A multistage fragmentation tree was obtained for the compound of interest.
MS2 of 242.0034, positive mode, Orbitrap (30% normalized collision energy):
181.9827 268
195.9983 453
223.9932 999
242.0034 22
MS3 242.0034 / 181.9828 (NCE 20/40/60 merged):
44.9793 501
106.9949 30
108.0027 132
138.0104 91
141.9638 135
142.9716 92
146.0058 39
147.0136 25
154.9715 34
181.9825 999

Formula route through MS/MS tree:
C10H9ClNO2S+, minus C2H4O2 gives C8H5ClNS+
ADDUCT	[M+H]+
FORMULA	C10H8ClNO2S
SMILES	O=C(O)CCc1nc2cc(Cl)ccc2s1
